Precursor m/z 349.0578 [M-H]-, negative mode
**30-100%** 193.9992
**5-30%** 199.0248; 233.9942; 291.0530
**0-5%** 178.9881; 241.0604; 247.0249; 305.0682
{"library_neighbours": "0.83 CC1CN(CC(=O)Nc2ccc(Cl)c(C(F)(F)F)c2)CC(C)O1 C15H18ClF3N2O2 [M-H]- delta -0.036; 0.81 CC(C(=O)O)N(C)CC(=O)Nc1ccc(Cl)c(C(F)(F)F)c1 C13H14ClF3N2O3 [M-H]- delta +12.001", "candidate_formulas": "C14H14ClF3N2O3 (+1.6 ppm), C10H7F5N8O (-3.5 ppm), C16H14O9 (+3.7 ppm), C8H17F2N4O5PS (+7.3 ppm); 132 CHNOPSFCl formulas within 10 ppm", "formula": "C14H14ClF3N2O3", "smiles": "CN(CC(=O)Nc1ccc(Cl)c(C(F)(F)F)c1)C1CCOC1=O", "name": "N-[4-chloro-3-(trifluoromethyl)phenyl]-2-[methyl(2-oxooxolan-3-yl)amino]acetamide", "instrument": "Bruker timsTOF Pro 2", "collision_energy": "40 eV", "ccs": "173.9"}
